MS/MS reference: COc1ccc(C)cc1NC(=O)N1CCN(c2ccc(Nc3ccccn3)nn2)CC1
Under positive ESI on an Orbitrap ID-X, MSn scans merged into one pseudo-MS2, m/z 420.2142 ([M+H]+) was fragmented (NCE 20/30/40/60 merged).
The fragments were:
**strong [30-100%]** 257.1509, 283.1303, 420.2139, 214.1088, 171.0665
**medium [5-30%]** 78.0337, 96.0443, 255.0989
